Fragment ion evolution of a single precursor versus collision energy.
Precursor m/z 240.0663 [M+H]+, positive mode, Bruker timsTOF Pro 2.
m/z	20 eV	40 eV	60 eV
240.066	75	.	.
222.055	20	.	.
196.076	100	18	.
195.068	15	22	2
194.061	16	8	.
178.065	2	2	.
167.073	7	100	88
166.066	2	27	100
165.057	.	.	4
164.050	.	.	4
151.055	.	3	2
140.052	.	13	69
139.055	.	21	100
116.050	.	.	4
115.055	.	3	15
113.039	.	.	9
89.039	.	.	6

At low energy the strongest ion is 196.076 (C13H10NO+), but at high energy 166.066 (C12H8N+) outgrows it.
{"formula": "C14H9NO3", "smiles": "O=C(O)c1ccc2noc(-c3ccccc3)c2c1", "name": "3-phenyl-2,1-benzoxazole-5-carboxylic acid"}
